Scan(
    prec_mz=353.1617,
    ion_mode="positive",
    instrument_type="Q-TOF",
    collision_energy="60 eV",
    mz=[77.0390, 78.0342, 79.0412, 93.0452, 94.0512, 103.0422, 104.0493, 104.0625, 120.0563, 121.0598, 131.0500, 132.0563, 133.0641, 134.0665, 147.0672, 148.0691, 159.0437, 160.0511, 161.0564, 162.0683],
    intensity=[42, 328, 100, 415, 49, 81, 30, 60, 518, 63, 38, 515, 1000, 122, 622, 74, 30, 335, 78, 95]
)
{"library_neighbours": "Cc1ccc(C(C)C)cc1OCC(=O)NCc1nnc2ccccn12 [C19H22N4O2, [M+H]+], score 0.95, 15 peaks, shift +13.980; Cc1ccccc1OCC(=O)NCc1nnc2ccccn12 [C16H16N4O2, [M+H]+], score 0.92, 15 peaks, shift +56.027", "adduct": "[M+H]+", "formula": "C19H20N4O3", "fragments": "160.0511 C8H6N3O+; 147.0672 C7H7N4+; 133.0641 C9H9O+; 132.0563 C7H6N3+; 131.0500 C9H7O+; 120.0563 C6H6N3+; 104.0625 C8H8+; 77.0390 C6H5+", "diagnostic_ions": "77.0390 = phenyl", "name": "2-[2-methoxy-4-(prop-1-en-1-yl)phenoxy]-N-({[1,2,4]triazolo[4,3-a]pyridin-3-yl}methyl)acetamide", "smiles": "CC=Cc1ccc(OCC(=O)NCc2nnc3ccccn23)c(OC)c1"}
